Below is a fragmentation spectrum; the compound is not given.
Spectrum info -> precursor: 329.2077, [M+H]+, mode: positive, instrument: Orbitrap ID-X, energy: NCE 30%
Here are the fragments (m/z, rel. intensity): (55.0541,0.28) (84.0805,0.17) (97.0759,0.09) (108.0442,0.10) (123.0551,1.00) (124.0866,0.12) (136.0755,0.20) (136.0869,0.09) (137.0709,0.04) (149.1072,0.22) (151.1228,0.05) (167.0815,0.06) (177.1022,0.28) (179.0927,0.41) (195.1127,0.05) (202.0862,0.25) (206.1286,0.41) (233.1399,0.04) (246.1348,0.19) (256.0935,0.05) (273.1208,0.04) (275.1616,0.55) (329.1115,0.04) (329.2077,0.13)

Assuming [M+H]+, what neutral mass results? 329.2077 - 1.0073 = 328.2004 Da.
With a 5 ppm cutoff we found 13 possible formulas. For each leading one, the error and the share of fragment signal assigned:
C17H32N2S2 -0.8 ppm, 43%
C16H28N2O5 +1.8 ppm, 52%
C17H24N6O -2.2 ppm, 90%
C9H26ClFN10 -3.1 ppm, 56%
Given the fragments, C17H24N6O is the most plausible formula (-2.2 ppm; RDBE 9).
Taking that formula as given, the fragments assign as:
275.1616 C13H19N6O+, loss of C4H6
206.1286 C11H16N3O+, loss of C6H9N3
179.0927 C8H11N4O+, loss of C9H14N2
177.1022 C10H13N2O+, loss of C7H12N4
149.1072 C9H13N2+, loss of C8H12N4O
124.0866 C6H10N3+, loss of C11H15N3O
123.0551 C6H7N2O+, loss of C11H18N4
84.0805 C5H10N+, loss of C12H15N5O; tetrahydropyridinium (piperidine type)
55.0541 C4H7+, loss of C13H18N6O
Fragmentation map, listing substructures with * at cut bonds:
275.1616 *n1cnnc1C1CCCCN1C(=O)c1ccnn1CC
206.1286 *C1CCCCN1C(=O)c1ccnn1CC
179.0927 *C(=O)N1CCCCC1c1nncn1*
124.0866 *c1nncn1CC1CC1
Output: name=2-[4-(CYCLOPROPYLMETHYL)-4H-1,2,4-TRIAZOL-3-YL]-1-(1-ETHYL-1H-PYRAZOLE-5-CARBONYL)PIPERIDINE; formula=C17H24N6O; smiles=CCn1nccc1C(=O)N1CCCCC1c1nncn1CC1CC1
